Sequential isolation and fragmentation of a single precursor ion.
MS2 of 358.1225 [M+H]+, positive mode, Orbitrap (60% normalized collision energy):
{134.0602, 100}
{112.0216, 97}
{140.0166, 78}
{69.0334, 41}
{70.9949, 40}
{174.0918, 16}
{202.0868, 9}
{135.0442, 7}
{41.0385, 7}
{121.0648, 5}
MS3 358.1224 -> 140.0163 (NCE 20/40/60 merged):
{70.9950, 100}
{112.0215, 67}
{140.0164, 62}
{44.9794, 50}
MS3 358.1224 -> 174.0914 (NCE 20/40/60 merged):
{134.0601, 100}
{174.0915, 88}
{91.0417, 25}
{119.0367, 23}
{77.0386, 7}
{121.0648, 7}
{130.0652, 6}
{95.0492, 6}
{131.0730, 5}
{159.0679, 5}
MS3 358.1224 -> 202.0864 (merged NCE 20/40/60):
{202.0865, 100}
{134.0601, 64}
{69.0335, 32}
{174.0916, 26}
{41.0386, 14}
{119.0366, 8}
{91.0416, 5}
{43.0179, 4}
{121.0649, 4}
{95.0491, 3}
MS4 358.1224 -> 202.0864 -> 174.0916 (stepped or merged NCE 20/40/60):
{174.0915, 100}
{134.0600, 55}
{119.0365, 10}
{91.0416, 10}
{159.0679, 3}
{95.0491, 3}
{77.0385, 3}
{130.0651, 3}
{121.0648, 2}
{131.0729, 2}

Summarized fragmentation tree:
C18H20N3O3S+ -(C12H14N2O2)-> C6H6NOS+
C18H20N3O3S+ -(C7H8N2O2S)-> C11H12NO+
C18H20N3O3S+ -(C6H8N2OS)-> C12H12NO2+ -(CO)-> C11H12NO+
Q: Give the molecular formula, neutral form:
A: C18H19N3O3S
Q: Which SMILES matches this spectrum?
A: COc1ccc(-c2nc(CCNC(=O)c3sc(C)nc3C)co2)cc1
